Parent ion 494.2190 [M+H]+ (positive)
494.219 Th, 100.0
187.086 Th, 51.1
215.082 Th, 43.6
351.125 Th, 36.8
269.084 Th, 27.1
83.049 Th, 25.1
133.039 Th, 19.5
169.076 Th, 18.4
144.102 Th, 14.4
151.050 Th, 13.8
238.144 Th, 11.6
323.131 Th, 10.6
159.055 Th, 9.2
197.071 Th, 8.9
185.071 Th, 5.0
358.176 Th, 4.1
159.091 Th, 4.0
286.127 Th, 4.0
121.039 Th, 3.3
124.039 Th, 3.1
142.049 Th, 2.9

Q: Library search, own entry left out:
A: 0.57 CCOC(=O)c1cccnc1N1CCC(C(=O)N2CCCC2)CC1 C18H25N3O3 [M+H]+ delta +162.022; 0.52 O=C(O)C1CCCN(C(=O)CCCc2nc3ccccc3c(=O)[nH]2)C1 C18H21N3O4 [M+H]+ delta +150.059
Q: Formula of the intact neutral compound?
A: C26H28FN5O4
Q: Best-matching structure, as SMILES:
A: O=C(C1CCN(c2ncccc2-c2nc(-c3cccc(F)c3)no2)CC1)N1CCC2(CC1)OCCO2
Q: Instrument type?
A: Orbitrap ID-X
Q: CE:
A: stepped or merged NCE 20/45/60
